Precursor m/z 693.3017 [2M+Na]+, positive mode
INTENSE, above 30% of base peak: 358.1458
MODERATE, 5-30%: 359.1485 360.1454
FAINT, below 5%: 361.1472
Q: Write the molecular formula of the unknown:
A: C18H25NO3S
Q: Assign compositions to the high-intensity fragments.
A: 358.1458 C18H25NNaO3S+
Q: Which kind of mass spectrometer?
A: Bruker timsTOF Pro 2
Q: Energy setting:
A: 40 eV
Q: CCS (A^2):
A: 259.5
